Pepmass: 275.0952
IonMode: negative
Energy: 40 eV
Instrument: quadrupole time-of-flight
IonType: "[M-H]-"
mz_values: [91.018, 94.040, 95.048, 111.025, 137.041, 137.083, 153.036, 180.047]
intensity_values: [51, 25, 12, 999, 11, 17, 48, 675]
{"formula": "C13H13FN4O2", "smiles": "CC1c2nncn2CCN1C(=O)c1cccc(F)c1O", "name": "2-fluoro-6-{8-methyl-5H,6H,7H,8H-[1,2,4]triazolo[4,3-a]pyrazine-7-carbonyl}phenol"}
